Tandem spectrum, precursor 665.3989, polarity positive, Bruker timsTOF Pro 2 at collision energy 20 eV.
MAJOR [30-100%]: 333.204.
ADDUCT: [2M+H]+
FORMULA: C16H24N6O2
FRAGMENTS: 333.204 C16H25N6O2+
